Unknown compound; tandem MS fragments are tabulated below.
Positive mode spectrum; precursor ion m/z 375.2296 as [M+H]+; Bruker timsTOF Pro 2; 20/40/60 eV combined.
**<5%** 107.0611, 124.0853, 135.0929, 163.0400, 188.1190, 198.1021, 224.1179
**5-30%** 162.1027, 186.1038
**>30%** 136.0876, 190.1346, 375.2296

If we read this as [M+H]+, the neutral should be 375.2296 - 1.0073 = 374.2223 Da.
We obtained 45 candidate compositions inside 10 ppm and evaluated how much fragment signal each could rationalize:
C22H26N6 +1.1 ppm, 98%
C19H27FN6O -1.9 ppm, 98%
C21H30N2O4 +4.7 ppm, 99%
C19H30N6S -7.9 ppm, 98%
Tied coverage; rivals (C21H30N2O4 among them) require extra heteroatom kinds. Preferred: C22H26N6, +1.1 ppm, RDBE 13.
Reading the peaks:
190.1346 C11H16N3+, loss of C11H11N3
186.1038 C11H12N3+, loss of C11H15N3
162.1027 C9H12N3+, loss of C13H15N3
136.0876 C7H10N3+, loss of C15H17N3
107.0611 C6H7N2+, loss of C16H20N4
Fragment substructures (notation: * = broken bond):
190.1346 *C1CCN(c2cc(CC)ncn2)CC1
186.1038 *Nc1ccnc(Cc2ccccc2)n1
107.0611 *c1cc(CC)ncn1
Correct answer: CCc1cc(N2CCC(Nc3ccnc(Cc4ccccc4)n3)CC2)ncn1 with formula C22H26N6
